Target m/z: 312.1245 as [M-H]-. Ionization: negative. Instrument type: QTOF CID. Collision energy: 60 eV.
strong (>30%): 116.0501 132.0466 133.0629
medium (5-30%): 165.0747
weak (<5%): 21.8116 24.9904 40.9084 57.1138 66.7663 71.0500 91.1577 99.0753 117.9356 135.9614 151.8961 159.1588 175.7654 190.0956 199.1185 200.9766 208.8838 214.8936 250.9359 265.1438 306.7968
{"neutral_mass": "313.1314", "precursor_ion": "C18H18NO4-", "fragments": "132.0466 C8H6NO-, 116.0501 C8H6N-", "formula": "C18H19NO4", "rdbe": "10", "groups": "carboxylic acid, amide, methoxy, benzene ring", "smiles": "c1(CCNC(=O)C(OC)c2ccccc2)cccc(C(=O)O)c1"}
